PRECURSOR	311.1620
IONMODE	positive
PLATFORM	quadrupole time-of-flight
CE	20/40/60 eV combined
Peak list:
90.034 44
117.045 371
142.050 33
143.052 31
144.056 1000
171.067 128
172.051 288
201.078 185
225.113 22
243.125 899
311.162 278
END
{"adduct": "[M+H]+", "formula": "C16H18N6O", "smiles": "CC(CNC(=O)c1cccc(-n2cccn2)n1)Cn1ccnc1"}
